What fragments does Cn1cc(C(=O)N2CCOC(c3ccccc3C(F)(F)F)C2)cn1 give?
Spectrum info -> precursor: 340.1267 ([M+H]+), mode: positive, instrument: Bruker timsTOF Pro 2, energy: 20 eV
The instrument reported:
	109.0403,100
	340.1274,68 <C16H17F3N3O2+>
	153.0665,11 <C7H9N2O2+>
	253.0952,7
	172.0764,6
	214.0843,4 <C11H11F3N+>
	320.1207,4 <C16H16F2N3O2+>
	300.1152,2 <C16H15FN3O2+>
